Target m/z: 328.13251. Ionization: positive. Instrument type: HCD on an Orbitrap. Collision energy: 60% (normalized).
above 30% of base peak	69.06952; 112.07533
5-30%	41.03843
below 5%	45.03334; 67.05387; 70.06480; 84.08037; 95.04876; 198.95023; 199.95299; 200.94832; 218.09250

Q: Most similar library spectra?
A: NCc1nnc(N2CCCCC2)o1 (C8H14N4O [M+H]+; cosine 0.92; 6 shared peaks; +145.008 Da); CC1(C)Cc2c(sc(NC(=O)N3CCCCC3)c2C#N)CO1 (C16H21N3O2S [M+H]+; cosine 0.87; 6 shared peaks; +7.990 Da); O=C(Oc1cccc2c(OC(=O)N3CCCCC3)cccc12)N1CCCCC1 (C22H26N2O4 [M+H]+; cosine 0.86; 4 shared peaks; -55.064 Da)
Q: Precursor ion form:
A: [M+H]+
Q: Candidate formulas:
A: C14H21N3O4S (-0.1 ppm), C17H17F4NO (+1.9 ppm), C15H14FN7O (+2.6 ppm), C11H19F2N3O6 (+3.2 ppm); 23 CHNOPSFCl formulas within 5 ppm
Q: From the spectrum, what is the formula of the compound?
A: C14H21N3O4S
Q: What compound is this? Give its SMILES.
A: C(=O)(Oc1cccc(NS(=O)(=O)N(C)C)c1)N1CCCCC1
